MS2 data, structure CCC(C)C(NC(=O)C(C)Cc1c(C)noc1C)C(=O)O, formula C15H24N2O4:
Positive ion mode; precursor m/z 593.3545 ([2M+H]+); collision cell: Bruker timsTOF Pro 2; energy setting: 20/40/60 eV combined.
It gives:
(86.0959,0.07)
(110.0621,0.04)
(132.1018,0.05)
(138.0921,0.19)
(251.1766,0.17)
(297.1811,1.00)
